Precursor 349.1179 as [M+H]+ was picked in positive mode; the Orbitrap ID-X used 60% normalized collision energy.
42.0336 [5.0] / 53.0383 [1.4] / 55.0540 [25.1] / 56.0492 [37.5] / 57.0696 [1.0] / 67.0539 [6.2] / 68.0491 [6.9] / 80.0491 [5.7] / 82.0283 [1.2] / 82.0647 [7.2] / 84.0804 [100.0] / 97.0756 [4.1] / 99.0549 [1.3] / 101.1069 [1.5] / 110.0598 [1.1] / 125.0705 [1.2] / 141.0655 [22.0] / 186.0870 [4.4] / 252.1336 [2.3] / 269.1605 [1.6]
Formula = C12H20N4O6S
Class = Organic acids and derivatives / Carboxylic acids and derivatives
Groups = amide; secondary amine; urea; piperidine
Smiles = O=C(NC1CCNCC1)C1CCC2CN1C(=O)N2OS(=O)(=O)O
Name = Relebactam
